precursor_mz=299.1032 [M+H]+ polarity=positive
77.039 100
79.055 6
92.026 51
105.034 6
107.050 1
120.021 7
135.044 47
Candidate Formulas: C10H20Cl2N4O2 (-1.4 ppm), C16H14N2O4 (+1.9 ppm), C7H13F3N8S (+7.8 ppm); 44 CHNOPSFCl formulas within 10 ppm
Formula: C16H14N2O4
Precursor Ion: C16H15N2O4+
Fragments: 135.044 C8H7O2+, 92.026 C6H4O+, 77.039 C6H5+
Rdbe: 11
Smiles: COc1ccccc1C(=O)Nc1ccc2c(c1)OCC(=O)N2
Instrument: Bruker timsTOF Pro 2
Collision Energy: 60 eV
Ccs: 171.1
